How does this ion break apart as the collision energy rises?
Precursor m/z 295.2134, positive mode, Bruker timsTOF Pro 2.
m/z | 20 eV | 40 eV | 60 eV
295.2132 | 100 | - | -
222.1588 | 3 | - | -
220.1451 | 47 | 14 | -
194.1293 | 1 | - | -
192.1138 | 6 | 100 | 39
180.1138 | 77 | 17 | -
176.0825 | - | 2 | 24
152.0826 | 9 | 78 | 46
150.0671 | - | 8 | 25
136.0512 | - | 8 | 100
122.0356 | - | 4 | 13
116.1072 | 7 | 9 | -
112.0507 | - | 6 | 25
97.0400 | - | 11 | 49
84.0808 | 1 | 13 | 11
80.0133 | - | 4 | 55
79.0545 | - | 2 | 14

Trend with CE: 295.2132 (C15H27N4O2+) dominant early, 136.0512 (C6H6N3O+) dominant late.
Precursor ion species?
[M+H]+
Top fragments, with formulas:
220.1451 C12H18N3O+; 192.1138 C10H14N3O+; 180.1138 C9H14N3O+; 176.0825 C9H10N3O+; 152.0826 C7H10N3O+; 150.0671 C7H8N3O+; 136.0512 C6H6N3O+; 122.0356 C5H4N3O+
Deduce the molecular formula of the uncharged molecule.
C15H26N4O2
Compound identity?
3-ethoxy-6-[4-(2-methoxyethyl)-3,5-dimethylpiperazin-1-yl]pyridazine
SMILES:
CCOc1ccc(N2CC(C)N(CCOC)C(C)C2)nn1
